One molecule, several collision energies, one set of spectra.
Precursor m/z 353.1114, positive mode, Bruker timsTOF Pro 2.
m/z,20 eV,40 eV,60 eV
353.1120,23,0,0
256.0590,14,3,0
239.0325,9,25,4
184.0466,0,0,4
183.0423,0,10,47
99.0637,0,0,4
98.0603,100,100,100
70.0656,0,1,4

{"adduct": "[M+H]+", "formula": "C17H15F3N2O3", "name": "N-(1-methyl-5-oxopyrrolidin-3-yl)-5-[3-(trifluoromethyl)phenyl]furan-2-carboxamide", "smiles": "CN1CC(NC(=O)c2ccc(-c3cccc(C(F)(F)F)c3)o2)CC1=O"}
